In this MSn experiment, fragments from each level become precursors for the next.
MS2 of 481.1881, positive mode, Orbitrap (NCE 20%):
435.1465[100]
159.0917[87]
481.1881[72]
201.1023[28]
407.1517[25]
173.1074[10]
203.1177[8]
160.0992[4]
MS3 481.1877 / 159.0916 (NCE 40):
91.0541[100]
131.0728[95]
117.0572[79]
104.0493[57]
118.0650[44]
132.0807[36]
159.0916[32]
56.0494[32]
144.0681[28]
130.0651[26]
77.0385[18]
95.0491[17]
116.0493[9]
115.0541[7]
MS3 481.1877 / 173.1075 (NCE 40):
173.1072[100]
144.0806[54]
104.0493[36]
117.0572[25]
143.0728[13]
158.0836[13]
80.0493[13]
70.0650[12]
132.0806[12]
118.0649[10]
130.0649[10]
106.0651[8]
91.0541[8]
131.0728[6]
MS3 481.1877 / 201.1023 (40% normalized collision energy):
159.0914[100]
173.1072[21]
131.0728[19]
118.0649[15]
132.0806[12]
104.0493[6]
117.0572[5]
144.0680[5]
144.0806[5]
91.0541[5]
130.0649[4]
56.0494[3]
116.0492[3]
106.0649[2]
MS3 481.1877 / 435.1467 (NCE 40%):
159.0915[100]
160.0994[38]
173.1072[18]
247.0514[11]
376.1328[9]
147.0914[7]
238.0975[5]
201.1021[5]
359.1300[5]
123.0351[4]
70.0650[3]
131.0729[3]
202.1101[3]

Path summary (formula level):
C25H26FN4O5+, minus C15H15FN2O5 gives C10H11N2+
C25H26FN4O5+, minus C14H13FN2O5 gives C11H13N2+
C25H26FN4O5+, minus C13H13FN2O4 gives C12H13N2O+
C25H26FN4O5+, minus C2H6O gives C23H20FN4O4+
Question: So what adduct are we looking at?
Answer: [M+H]+
Question: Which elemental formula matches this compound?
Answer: C25H25FN4O5
Question: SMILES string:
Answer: CCOC(=O)c1nn(-c2ccc(F)cc2)c(=O)cc1OCC(=O)N1CCN(c2ccccc2)CC1
